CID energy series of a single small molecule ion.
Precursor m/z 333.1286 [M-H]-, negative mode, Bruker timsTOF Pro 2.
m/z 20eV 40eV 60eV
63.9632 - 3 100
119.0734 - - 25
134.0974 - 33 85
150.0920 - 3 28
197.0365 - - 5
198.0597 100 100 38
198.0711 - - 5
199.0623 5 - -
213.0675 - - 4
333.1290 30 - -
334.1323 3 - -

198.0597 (C9H12NO2S-) rules the low-energy spectrum, and 63.9632 (O2S-) rules the high-energy one.
Which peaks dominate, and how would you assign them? 198.0597 C9H12NO2S-; 134.0974 C9H12N-; 63.9632 O2S-
Formula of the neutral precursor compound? C17H22N2O3S
Structure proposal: Cc1ccc(S(=O)(=O)NC(CO)c2ccccc2)cc1N(C)C
